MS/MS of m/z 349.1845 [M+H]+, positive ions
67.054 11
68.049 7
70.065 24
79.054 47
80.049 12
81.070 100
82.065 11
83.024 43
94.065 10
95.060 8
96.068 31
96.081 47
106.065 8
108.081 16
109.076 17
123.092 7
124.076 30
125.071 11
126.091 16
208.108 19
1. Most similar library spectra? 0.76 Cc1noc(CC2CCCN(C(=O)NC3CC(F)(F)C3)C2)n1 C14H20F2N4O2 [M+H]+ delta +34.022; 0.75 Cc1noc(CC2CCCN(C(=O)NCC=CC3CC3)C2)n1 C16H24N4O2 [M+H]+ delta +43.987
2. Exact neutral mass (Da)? 348.1773
3. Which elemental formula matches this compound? C15H23F3N4O2
4. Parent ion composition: C15H24F3N4O2+
5. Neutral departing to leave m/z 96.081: C9H14F3N3O2
6. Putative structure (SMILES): Cc1noc(CC2CCCN(C(=O)NC(C(C)C)C(F)(F)F)C2)n1
7. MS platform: Orbitrap ID-X
8. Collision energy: NCE 60
